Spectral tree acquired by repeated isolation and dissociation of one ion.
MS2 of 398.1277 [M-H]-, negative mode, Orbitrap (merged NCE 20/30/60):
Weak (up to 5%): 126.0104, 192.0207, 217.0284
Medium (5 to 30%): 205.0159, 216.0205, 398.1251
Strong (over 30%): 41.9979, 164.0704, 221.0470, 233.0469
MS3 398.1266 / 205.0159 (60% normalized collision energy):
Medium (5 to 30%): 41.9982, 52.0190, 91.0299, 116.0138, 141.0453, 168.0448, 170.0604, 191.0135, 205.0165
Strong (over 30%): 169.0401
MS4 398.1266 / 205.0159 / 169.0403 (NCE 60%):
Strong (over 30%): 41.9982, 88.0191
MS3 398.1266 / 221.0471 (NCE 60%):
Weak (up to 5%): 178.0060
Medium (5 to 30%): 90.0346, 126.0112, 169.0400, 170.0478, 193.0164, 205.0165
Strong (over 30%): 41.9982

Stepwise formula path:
C21H21ClN3O3-, minus C11H15NO2 gives C10H6ClN2O-, minus ClH gives C10H5N2O-
C21H21ClN3O3-, minus C10H11NO2 gives C11H10ClN2O-
- What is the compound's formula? C21H22ClN3O3
- What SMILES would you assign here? CCOc1ccc(C(=O)N2CCC3(CC2)NC(=O)c2cccc(Cl)c2N3)cc1
- Compound: 8'-CHLORO-1-(4-ETHOXYBENZOYL)-3',4'-DIHYDRO-1'H-SPIRO[PIPERIDINE-4,2'-QUINAZOLIN]-4'-ONE
